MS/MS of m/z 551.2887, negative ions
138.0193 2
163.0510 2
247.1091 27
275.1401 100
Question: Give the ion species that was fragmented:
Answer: [2M-H]-
Question: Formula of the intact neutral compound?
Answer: C15H20N2O3
Question: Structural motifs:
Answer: amide; pyridine
Question: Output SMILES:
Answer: O=C(c1cncc(O)c1)N1CCOCC(C2CCC2)C1
Question: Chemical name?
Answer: 5-(6-cyclobutyl-1,4-oxazepane-4-carbonyl)pyridin-3-ol
Question: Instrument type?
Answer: Bruker timsTOF Pro 2
Question: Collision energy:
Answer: 60 eV
Question: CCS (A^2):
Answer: 227.5
